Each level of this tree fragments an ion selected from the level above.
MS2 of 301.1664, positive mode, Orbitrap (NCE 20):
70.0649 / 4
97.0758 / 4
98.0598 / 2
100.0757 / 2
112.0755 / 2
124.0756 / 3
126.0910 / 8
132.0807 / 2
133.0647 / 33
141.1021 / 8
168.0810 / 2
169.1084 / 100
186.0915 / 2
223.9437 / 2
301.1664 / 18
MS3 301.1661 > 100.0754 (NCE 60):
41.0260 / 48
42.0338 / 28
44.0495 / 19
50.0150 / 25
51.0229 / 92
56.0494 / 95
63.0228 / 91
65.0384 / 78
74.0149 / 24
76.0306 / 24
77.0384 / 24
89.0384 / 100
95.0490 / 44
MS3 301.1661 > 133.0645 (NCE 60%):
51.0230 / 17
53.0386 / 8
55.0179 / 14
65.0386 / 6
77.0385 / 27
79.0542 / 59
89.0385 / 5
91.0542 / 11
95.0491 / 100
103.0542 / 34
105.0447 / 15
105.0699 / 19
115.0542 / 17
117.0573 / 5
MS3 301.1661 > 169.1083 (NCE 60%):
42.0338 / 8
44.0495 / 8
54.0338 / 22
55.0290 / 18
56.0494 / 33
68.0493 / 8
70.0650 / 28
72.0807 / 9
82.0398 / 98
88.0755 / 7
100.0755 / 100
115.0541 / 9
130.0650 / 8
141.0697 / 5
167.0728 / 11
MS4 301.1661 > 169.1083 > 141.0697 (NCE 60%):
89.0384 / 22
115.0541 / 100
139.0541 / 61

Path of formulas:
C16H21N4O2+ -(C11H11N3O)-> C5H10NO+
C16H21N4O2+ -(C7H12N4O)-> C9H9O+
C16H21N4O2+ -(C9H8O)-> C7H13N4O+
Adduct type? [M+H]+
Neutral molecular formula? C16H20N4O2
Give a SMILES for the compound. OC1c2ccccc2CC1n1cc(CN2CCOCC2)nn1
